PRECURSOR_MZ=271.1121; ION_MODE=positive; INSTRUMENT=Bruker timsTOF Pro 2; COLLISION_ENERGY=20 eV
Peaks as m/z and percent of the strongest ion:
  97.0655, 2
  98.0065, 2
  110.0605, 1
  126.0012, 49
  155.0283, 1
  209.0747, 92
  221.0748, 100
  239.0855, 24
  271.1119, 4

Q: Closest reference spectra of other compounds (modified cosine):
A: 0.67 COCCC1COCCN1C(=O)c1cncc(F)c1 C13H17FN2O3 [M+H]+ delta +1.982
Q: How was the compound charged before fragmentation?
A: [M+H]+
Q: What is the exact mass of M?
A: 270.1038
Q: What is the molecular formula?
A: C12H18N2O3S
Q: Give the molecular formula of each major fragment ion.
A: 239.0855 C11H15N2O2S+, 221.0748 C11H13N2OS+, 209.0747 C10H13N2OS+, 126.0012 C5H4NOS+
Q: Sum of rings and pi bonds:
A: 5
Q: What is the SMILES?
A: O(C)C1(CO)CCCN(C(=O)c2cc(C)sn2)C1
